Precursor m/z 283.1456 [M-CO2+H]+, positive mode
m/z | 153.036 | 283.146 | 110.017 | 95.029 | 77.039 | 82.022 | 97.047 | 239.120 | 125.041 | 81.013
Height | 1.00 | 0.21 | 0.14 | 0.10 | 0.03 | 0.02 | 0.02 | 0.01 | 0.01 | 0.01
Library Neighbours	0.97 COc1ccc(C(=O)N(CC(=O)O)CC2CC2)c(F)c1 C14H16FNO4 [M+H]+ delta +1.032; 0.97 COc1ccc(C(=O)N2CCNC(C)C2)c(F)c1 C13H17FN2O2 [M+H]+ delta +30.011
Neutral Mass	326.1278
Candidate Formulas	C16H23O5P (-0.5 ppm), C15H19FN2O5 (+1.1 ppm), C12H20F2N2O6 (-2.4 ppm), C13H24FO6P (-4.0 ppm); 54 CHNOPSFCl formulas within 10 ppm
Formula	C15H19FN2O5
Fragments	153.036 C8H6FO2+, 110.017 C6H3FO+, 95.029 C6H4F+
Smiles	COc1ccc(C(=O)N2CC(O)C(N(C)CC(=O)O)C2)c(F)c1
Instrument	Bruker timsTOF Pro 2
Collision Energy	20/40/60 eV combined
Ccs	162.6
